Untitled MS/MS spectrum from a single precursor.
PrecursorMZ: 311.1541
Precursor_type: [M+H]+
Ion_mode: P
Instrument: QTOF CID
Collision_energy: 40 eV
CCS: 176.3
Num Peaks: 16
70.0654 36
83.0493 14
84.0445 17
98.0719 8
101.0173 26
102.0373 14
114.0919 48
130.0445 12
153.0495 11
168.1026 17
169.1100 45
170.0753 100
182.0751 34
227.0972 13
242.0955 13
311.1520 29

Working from [M+H]+: M = 311.1541 - 1.0073 = 310.1468 Da.
Searched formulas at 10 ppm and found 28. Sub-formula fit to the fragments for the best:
C14H22N4O2S +1.5 ppm, 100%
C11H20F2N4O4 +5.0 ppm, 97%
C12H21F3N4S +9.4 ppm, 96%
In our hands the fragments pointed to C14H22N4O2S: +1.5 ppm, RDBE 6.
My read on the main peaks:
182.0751 C8H12N3S+, loss of C6H11NO2
170.0753 C7H12N3S+, loss of C7H11NO2
114.0919 C6H12NO+, loss of C8H11N3OS
84.0445 C4H6NO+, loss of C10H17N3OS
70.0654 C4H8N+, loss of C10H15N3O2S; pyrrolinium (proline/pyrrolidine immonium)
Structural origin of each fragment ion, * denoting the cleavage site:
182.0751 *CCC(*)Nc1nc(C(C)C)ns1
170.0753 *CC(*)Nc1nc(C(C)C)ns1
114.0919 *CN(*)C1CCOCC1
84.0445 *C1CCN(*)C1=O
All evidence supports C14H22N4O2S with the connectivity CC(C)c1nsc(NC2CCN(C3CCOCC3)C2=O)n1.
